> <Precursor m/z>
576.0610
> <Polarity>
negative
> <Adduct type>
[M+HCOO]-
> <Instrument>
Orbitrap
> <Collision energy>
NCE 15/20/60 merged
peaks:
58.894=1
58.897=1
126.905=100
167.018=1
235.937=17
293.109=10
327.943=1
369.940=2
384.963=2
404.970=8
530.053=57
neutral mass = 531.0631
formula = C21H21F3IN3O2
precursor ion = C22H22F3IN3O4-
rdbe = 11
class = Benzoic acids and derivatives
smiles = O=C(c1ccc(F)c(F)c1Nc1ccc(I)cc1F)N1CC(O)(C2CCCCN2)C1
name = Cobimetinib
